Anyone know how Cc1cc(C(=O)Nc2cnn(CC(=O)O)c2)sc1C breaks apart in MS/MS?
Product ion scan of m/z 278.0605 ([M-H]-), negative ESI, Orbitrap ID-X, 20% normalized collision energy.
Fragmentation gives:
[278.0606,29%] C12H12N3O3S-
[234.0705,100%] C11H12N3OS-
[207.0598,3%]
[154.0328,5%] C7H8NOS-
[122.0356,8%] C5H4N3O-
[111.0271,8%] C6H7S-
[82.9955,3%]
[41.9981,18%] CNO-
